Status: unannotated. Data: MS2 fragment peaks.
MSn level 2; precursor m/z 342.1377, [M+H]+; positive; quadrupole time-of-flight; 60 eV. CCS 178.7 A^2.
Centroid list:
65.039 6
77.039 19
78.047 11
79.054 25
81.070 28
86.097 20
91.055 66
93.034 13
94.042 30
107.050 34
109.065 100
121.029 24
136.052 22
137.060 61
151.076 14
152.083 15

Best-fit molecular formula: C16H23NO5S
Canonical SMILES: CCN(C(=O)CS(=O)(=O)c1cc(OC)c(OC)cc1C)C1CC1
